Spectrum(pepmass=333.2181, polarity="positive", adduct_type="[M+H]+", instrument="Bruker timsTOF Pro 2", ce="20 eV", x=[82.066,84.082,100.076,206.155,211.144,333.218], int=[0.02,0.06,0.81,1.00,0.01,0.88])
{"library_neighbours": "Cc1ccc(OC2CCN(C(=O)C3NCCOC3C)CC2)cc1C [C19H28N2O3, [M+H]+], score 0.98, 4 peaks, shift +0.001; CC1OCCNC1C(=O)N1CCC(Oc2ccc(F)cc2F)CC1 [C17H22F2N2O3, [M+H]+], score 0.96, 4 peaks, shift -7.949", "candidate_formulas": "C19H28N2O3 (+2.5 ppm), C9H26F2N8O3 (+3.7 ppm), C17H25FN6 (-5.0 ppm), C14H28F4N2O2 (+6.4 ppm), C19H31ClF2 (+7.8 ppm); 19 CHNOPSFCl formulas within 10 ppm", "formula": "C19H28N2O3", "fragments": "206.155 C13H20NO+; 100.076 C5H10NO+; 84.082 C5H10N+", "diagnostic_ions": "84.082 = tetrahydropyridinium (piperidine type)", "smiles": "Cc1ccc(C)c(OC2CCN(C(=O)C3NCCOC3C)CC2)c1", "name": "(2R,3S)-3-[4-(2,5-dimethylphenoxy)piperidine-1-carbonyl]-2-methylmorpholine"}
